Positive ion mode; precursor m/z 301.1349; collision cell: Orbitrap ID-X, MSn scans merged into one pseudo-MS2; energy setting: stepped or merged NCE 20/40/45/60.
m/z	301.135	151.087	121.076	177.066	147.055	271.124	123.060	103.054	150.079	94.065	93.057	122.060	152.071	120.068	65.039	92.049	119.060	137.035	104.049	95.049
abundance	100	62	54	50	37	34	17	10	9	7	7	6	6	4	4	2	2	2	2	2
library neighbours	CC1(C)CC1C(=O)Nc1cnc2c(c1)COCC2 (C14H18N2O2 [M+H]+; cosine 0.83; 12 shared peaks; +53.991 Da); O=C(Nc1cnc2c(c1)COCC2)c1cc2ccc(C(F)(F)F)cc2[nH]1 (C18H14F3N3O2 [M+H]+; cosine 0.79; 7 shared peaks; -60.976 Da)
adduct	[M+H]+
formula	C17H17FN2O2
smiles	C1Cc2ncc(NC(=O)C(C)c3cccc(F)c3)cc2CO1
